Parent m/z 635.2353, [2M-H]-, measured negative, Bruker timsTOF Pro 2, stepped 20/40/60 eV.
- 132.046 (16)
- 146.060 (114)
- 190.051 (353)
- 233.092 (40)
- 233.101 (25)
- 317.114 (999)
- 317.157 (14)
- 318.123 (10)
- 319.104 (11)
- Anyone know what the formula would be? C16H18N2O5
- Write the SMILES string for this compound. O=C(O)CC1CN(C(=O)CN2Cc3ccccc3C2=O)CCO1
